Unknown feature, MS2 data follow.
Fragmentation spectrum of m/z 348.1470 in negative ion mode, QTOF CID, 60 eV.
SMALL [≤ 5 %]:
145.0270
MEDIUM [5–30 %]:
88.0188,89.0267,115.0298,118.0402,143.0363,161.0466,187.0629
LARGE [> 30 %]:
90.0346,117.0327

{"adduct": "[M-H]-", "formula": "C19H19N5O2", "smiles": "Cc1ccc(CN2CCC(NC(=O)c3ccc4[nH]nnc4c3)C2=O)cc1"}
